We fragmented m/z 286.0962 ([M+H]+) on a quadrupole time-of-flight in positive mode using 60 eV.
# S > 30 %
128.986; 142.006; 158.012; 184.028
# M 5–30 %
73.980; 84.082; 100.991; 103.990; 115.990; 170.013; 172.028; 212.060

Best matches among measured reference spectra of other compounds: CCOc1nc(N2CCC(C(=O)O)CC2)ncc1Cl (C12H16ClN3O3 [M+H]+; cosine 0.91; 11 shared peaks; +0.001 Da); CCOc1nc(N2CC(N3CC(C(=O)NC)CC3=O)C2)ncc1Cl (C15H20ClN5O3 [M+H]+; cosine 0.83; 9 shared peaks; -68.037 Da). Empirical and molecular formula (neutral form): C12H16ClN3O3. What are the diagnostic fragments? 84.082 = tetrahydropyridinium (piperidine type). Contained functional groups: carboxylic acid, piperidine, pyrimidine, aryl chloride. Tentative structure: CCOc1nc(N2CCCC(C(=O)O)C2)ncc1Cl.
